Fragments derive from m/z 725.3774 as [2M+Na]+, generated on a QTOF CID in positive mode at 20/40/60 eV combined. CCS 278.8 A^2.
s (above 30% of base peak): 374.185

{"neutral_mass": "351.1947", "formula": "C21H25N3O2", "precursor_ion": "C42H50N6NaO4+"}
